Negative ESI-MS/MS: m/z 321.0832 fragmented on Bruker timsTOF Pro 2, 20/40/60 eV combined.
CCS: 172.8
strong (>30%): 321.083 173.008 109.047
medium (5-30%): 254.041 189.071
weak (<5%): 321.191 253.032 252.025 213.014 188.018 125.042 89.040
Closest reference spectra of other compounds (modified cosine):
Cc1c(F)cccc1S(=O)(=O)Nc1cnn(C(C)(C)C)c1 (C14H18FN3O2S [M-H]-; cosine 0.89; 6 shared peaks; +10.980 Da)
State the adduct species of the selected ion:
[M-H]-
Molecular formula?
C14H15FN4O2S
Key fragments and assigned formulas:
254.041 C10H9FN3O2S-; 173.008 C7H6FO2S-; 109.047 C7H6F-; 89.040 C7H5-
Enter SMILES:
Cc1cc(F)cc(S(=O)(=O)Nc2ccn(CCCC#N)n2)c1
